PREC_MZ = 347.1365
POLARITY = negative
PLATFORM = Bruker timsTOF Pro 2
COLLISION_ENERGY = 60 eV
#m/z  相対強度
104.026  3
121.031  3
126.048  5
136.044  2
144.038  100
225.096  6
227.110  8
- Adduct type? [M-H]-
- Give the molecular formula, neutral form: C14H22F2N4O2S
- In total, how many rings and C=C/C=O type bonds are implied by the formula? 5
- Which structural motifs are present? sulfonamide; pyrrolidine; pyrimidine
- Which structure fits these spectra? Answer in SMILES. CCCCS(=O)(=O)N1CCC(CNc2nccc(C(F)F)n2)C1
